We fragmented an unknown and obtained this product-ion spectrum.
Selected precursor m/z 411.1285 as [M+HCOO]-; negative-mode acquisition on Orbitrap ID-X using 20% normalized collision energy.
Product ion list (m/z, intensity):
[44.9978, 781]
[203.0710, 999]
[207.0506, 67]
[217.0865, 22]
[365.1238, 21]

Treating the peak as [M+HCOO]- leaves a neutral of 411.1285 - 44.9982 = 366.1303 Da.
At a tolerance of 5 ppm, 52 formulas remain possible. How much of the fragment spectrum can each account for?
C10H17F3N10S -2.0 ppm, 100%
C12H15FN10O3 -2.6 ppm, 100%
C12H20F6N4S -2.7 ppm, 100%
C18H22O8 -3.2 ppm, 100%
C14H18F4N4O3 -3.3 ppm, 100%
Rather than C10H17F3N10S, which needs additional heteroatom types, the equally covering C18H22O8 is selected (-3.2 ppm, RDBE 8).
Fragment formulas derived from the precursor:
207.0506 C7H11O7-, loss of C12H12O3
203.0710 C12H11O3-, loss of C7H12O7
44.9978 CHO2-, loss of C18H22O8
Each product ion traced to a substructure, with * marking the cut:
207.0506 *C(=O)OC1OC(CO)C(O)C(O)C1O
203.0710 *OC(=O)c1ccc2c(c1)CC(C(=C)C)O2
Spectrum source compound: C=C(C)C1Cc2cc(C(=O)OC3OC(CO)C(O)C(O)C3O)ccc2O1, C18H22O8.
What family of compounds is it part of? Carbohydrates and carbohydrate conjugates
